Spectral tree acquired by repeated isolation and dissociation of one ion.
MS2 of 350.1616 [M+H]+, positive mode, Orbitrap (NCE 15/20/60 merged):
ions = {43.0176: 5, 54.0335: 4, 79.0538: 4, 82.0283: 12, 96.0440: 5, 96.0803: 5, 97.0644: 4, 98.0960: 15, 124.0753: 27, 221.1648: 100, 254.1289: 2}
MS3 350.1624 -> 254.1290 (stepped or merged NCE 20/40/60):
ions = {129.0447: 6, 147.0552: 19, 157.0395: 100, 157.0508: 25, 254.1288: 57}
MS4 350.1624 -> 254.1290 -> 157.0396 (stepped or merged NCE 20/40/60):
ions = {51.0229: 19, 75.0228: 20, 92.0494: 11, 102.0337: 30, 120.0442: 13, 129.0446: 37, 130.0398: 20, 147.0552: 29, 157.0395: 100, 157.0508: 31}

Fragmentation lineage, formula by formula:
C18H25ClN3O2+ -(C3H9ClO)-> C15H16N3O+
What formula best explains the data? C18H24ClN3O2
Output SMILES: CC(C)c1ocnc1CN1CCC(COc2ccncc2Cl)CC1
